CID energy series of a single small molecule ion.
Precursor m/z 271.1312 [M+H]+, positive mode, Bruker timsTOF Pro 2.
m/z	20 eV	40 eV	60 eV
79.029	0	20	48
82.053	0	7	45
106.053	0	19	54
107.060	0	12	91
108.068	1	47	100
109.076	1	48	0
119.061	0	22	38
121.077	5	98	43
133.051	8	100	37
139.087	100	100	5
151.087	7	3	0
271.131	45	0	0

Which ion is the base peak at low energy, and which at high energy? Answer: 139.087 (C7H11N2O+) and 108.068 (C6H8N2+), respectively.
Determine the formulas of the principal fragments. 139.087 C7H11N2O+; 133.051 C6H5N4+; 121.077 C7H9N2+; 119.061 C7H7N2+; 109.076 C6H9N2+; 108.068 C6H8N2+; 107.060 C6H7N2+; 106.053 C6H6N2+
Formula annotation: C13H14N6O
Q: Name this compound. 3-({[(2R,3S)-2-(1H-imidazol-2-yl)oxolan-3-yl]methyl}amino)pyrazine-2-carbonitrile
Top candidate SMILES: N#Cc1nccnc1NCC1CCOC1c1ncc[nH]1
